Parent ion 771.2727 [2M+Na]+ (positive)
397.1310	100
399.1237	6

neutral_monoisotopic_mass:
374.1413
Molecular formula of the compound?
C18H22N4O3S
Instrument:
Bruker timsTOF Pro 2
Energy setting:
20 eV
Collision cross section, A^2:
270.9
